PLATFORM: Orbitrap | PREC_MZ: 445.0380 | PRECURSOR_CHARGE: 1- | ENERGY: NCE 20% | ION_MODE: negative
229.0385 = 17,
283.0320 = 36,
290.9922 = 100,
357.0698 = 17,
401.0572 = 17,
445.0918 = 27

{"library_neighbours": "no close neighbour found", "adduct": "[M+Cl]-", "formula": "C17H16F2N4O2S2", "rdbe": "11", "smiles": "O=S(=O)(c1cccn2c(SCc3cc(F)cc(F)c3)nnc12)N1CCCC1", "name": "1-[(3-{[(3,5-DIFLUOROPHENYL)METHYL]SULFANYL}-[1,2,4]TRIAZOLO[4,3-A]PYRIDIN-8-YL)SULFONYL]PYRROLIDINE"}
